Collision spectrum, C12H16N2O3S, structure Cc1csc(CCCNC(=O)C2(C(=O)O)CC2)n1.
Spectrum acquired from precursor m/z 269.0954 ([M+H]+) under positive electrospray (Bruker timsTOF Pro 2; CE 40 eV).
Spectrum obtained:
73.011 27
95.013 90
112.022 120
113.024 81
140.053 999
142.049 45
CCS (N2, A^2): 158.4
